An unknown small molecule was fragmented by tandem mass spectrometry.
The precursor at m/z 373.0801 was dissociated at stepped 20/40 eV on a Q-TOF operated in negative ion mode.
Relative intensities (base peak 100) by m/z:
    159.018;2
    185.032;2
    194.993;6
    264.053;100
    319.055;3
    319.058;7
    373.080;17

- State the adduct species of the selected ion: [M-H]-
- Neutral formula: C14H14ClF3N6O
- Canonical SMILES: O=C(Cn1ccnn1)N1CCN(c2ncc(C(F)(F)F)cc2Cl)CC1
